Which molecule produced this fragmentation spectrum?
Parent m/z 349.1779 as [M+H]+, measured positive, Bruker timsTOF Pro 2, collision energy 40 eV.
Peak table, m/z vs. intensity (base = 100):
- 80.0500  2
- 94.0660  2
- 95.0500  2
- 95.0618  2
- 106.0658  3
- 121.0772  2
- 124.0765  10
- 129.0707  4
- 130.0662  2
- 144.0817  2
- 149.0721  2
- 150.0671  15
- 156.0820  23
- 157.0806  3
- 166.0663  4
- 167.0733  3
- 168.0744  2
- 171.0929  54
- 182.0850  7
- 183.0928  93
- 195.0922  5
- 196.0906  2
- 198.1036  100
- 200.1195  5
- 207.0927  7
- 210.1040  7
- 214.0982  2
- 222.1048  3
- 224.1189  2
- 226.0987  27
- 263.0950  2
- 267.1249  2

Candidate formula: C19H20N6O. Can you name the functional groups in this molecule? amide; benzene ring; imidazole. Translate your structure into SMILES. O=C(c1cn(C2CCC2)nn1)N1CCc2c(ncn2-c2ccccc2)C1.
